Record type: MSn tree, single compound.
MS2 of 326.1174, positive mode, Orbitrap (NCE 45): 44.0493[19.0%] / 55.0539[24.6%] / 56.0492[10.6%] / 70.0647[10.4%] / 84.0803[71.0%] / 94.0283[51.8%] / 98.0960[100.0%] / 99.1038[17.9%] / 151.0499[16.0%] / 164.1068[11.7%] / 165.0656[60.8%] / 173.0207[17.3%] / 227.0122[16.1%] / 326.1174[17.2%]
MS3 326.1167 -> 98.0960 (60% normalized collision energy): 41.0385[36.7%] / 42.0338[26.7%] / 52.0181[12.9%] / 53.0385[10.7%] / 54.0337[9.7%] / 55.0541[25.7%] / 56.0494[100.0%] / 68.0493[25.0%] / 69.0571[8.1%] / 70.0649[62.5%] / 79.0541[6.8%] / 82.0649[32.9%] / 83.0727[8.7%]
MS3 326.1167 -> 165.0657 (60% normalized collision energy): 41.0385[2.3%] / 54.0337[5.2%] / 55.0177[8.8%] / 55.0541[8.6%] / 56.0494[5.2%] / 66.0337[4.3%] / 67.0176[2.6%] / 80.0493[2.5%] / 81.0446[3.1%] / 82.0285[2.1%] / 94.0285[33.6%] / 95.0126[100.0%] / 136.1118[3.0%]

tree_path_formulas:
C14H20N3O4S+ -(C8H8N2O4S)-> C6H12N+
C14H20N3O4S+ -(C6H11NO2S)-> C8H9N2O2+
What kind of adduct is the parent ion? [M+H]+
Formula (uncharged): C14H19N3O4S
Assigned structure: CCc1nnc(-c2ccc(S(=O)(=O)N3CCCC(C)C3)o2)o1
So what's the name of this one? 1-{[5-(5-ETHYL-1,3,4-OXADIAZOL-2-YL)FURAN-2-YL]SULFONYL}-3-METHYLPIPERIDINE
